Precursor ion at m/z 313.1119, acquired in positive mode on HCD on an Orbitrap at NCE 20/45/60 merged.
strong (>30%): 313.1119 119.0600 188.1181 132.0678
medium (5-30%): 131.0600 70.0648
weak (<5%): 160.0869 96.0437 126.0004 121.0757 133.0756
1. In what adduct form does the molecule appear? [M+H]+
2. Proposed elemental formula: C16H16N4OS
3. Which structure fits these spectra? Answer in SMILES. O=C(Nc1cccs1)N(Cc1cnc2ccccn12)C1CC1
